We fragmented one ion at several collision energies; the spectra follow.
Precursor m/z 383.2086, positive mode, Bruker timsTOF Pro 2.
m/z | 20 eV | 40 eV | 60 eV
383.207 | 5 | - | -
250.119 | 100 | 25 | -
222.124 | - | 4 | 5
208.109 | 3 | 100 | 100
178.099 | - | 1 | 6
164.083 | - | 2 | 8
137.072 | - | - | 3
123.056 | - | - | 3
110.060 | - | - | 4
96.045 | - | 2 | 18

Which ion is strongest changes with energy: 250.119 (C12H16N3O3+) at the low end, 208.109 (C10H14N3O2+) at the high end.
adduct	[M+H]+
formula	C21H26N4O3
smiles	n1c(N2CCOCC2)[nH]c(=O)c(CCC(=O)N2c3ccccc3CC2C)c1C
